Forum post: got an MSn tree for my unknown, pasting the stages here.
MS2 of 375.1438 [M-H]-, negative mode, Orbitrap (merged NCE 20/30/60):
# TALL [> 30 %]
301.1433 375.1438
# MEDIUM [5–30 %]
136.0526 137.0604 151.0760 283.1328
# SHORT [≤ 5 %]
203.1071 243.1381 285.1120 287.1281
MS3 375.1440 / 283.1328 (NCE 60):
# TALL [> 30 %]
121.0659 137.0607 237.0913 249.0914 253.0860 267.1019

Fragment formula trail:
C20H23O7-, minus C2H4O4 gives C18H19O3-
{"formula": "C20H24O7", "class": "Terpene lactones", "name": "Ailanthone", "smiles": "C=C1C(O)C2(O)OCC34C(CC5C(C)=CC(=O)C(O)C5(C)C23)OC(=O)CC14"}
